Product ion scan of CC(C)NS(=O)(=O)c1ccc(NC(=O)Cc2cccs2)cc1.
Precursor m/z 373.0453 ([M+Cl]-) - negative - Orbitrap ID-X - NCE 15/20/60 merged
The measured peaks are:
63.962 3
92.050 3
96.003 2
97.011 7
134.024 2
159.055 3
175.087 5
196.059 9
213.069 3
239.048 23
337.069 100
